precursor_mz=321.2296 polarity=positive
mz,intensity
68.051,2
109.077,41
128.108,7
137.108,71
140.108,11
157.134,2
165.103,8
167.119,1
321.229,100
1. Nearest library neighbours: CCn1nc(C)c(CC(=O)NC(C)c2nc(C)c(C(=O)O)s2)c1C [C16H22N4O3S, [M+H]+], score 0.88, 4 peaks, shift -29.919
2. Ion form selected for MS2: [M+H]+
3. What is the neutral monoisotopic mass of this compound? 320.2212
4. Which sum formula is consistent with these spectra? C17H28N4O2
5. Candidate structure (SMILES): CCn1nc(C)c(CC(=O)NCC2CN(C3CC3)CCO2)c1C
6. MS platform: Bruker timsTOF Pro 2
7. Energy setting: stepped 20/40/60 eV
